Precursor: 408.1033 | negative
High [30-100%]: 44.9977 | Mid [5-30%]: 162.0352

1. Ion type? [M+HCOO]-
2. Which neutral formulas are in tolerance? C17H18FN3O3S (-0.5 ppm), C10H15F2N9O2S (+3.7 ppm), C12H21N5O4S2 (+4.4 ppm); 54 CHNOPSFCl formulas within 5 ppm
3. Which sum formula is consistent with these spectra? C17H18FN3O3S
4. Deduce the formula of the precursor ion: C18H19FN3O5S-
5. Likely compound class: Quinoline carboxylic acids
6. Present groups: carboxylic acid, tertiary amine, aniline nitrogen, thioether, benzene ring, pyridine, piperazine
7. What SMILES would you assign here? CN1CCN(c2c(F)cc3c(=O)c(C(=O)O)cn4c3c2SCC4)CC1
8. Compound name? Rufloxacin
9. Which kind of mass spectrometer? Orbitrap ID-X
10. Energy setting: NCE 60%
